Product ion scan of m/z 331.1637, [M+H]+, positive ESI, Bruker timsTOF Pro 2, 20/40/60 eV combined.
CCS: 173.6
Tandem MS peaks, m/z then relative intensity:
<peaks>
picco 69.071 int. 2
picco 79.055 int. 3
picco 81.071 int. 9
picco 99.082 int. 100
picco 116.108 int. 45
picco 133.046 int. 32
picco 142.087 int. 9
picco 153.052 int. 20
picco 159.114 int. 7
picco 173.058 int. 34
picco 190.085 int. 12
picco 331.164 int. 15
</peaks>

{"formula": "C16H21F3N2O2", "rdbe": "6", "smiles": "CC(NC(=O)NCC1CCOCC1)c1ccc(C(F)(F)F)cc1"}
